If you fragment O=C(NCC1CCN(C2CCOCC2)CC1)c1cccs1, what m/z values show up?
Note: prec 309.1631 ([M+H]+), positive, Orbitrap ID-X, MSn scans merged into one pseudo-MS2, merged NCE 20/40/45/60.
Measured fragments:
# s, 30-100%
309.1630 [C16H25N2O2S+]
# m, 5-30%
55.0541 [C4H7+], 67.0540 [C5H7+], 98.0963 [C6H12N+], 110.0963 [C7H12N+], 110.9898 [C5H3OS+], 182.1539 [C11H20NO+], 225.1057 [C11H17N2OS+], 237.1056 [C12H17N2OS+]
# w, 0-5%
43.0177 [C2H3O+], 57.0697 [C4H9+], 208.0791 [C11H14NOS+]
